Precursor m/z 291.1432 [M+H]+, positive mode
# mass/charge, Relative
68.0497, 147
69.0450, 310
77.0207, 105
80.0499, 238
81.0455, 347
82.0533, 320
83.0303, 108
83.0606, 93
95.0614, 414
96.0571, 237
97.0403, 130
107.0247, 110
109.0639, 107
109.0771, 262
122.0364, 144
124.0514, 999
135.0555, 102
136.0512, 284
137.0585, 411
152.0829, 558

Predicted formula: C12H17F3N4O. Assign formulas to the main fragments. 152.0829 C7H10N3O+; 136.0512 C6H6N3O+; 124.0514 C5H6N3O+; 122.0364 C5H4N3O+; 82.0533 C4H6N2+; 80.0499 C5H6N+; 69.0450 C3H5N2+; 68.0497 C4H6N+. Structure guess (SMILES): CCc1nn(C)cc1NC(=O)NCC1CC1C(F)(F)F. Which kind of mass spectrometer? Bruker timsTOF Pro 2. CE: 60 eV. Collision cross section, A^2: 170.8.
